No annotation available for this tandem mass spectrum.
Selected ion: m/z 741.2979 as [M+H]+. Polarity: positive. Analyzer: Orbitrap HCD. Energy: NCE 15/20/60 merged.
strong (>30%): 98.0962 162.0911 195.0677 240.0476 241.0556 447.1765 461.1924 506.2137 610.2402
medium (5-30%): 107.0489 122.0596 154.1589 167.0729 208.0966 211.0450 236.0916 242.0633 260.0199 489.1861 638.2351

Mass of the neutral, [M+H]+ basis: 741.2979 - 1.0073 = 740.2906 Da
Elemental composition C37H48N4O8S2 (-1.0 ppm, RDBE 16), picked from 674 formulas within 5 ppm.
The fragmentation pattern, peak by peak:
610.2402 C32H40N3O5S2+, loss of C5H9NO3
506.2137 C25H36N3O4S2+, loss of C12H13NO4
461.1924 C24H33N2O3S2+, loss of C13H16N2O5
240.0476 C14H10NOS+, loss of C23H39N3O7S
236.0916 C12H14NO4+, loss of C25H35N3O4S2
162.0911 C10H12NO+, loss of C27H37N3O7S2
98.0962 C6H12N+, loss of C31H37N3O8S2
Structural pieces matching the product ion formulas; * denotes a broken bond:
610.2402 *C(NC(=O)COc1cc2c(cc1SC)N(c1ccccc1)CC(CCCC)(CCCC)NS2(=O)=O)c1ccc(O)cc1
506.2137 *NC(=O)COc1cc2c(cc1SC)N(c1ccccc1)CC(CCCC)(CCCC)NS2(=O)=O
461.1924 *COc1cc2c(cc1SC)N(c1ccccc1)CC(CCCC)(CCCC)NS2(=O)=O
236.0916 *C(C(=O)NC(CC)C(=O)O)c1ccc(O)cc1
Name: Odevixibat; Formula: C37H48N4O8S2; SMILES: CCCCC1(CCCC)CN(c2ccccc2)c2cc(SC)c(OCC(=O)NC(C(=O)NC(CC)C(=O)O)c3ccc(O)cc3)cc2S(=O)(=O)N1
